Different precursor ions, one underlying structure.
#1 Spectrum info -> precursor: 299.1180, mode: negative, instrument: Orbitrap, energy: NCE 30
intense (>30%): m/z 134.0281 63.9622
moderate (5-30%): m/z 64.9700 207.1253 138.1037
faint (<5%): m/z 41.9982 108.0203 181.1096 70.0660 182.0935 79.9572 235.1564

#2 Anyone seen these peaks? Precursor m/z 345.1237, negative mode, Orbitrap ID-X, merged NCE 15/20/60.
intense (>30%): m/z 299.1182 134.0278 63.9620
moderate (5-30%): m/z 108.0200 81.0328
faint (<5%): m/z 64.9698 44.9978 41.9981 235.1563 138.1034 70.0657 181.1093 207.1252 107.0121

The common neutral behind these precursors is 300.1253 from 299.1180 as [M-H]-; 300.1255 from 345.1237 as [M+HCOO]-.
Neutral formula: C12H20N4O3S. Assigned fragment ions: from the [M-H]- precursor, 207.1253 C10H15N4O-; 138.1037 C7H12N3-; 134.0281 C4H8NO2S-; 64.9700 HO2S-; 63.9622 O2S-. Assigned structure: c1(NC(=O)N2CCS(=O)(=O)CC2)cnn(C(C)(C)C)c1.
